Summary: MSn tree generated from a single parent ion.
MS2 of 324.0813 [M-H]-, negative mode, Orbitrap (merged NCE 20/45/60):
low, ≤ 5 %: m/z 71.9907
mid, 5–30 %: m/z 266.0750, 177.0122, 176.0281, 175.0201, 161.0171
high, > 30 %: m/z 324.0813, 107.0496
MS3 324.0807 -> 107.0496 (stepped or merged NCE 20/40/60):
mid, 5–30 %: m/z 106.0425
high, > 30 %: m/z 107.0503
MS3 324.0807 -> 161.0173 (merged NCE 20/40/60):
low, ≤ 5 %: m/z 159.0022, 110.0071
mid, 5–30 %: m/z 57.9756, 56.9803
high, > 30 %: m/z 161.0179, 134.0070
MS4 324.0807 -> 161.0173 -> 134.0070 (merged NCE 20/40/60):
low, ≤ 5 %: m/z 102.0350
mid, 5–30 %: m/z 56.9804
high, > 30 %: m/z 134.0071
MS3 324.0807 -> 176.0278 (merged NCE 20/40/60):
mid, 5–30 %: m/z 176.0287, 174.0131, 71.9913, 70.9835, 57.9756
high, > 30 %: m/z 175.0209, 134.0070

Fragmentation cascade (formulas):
C17H14N3O2S- -(C10H7N3OS)-> C7H7O-
C17H14N3O2S- -(C9H9NO2)-> C8H5N2S- -(CHN)-> C7H4NS-
C17H14N3O2S- -(C9H8O2)-> C8H6N3S-
{"formula": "C17H15N3O2S", "smiles": "n1ccc(-c2csc(NC(=O)COc3ccccc3C)n2)cc1"}
